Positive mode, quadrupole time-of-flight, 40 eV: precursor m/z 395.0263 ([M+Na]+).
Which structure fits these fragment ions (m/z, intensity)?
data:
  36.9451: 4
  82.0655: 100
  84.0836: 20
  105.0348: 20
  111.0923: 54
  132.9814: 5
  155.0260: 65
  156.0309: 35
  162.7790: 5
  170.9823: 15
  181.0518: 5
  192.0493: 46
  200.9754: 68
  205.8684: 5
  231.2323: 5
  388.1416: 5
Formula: C15H17ClN2O3S2
Smiles: Cc1sc2ccc(Cl)cc2c1S(=O)(=O)NC1CCCCNC1=O
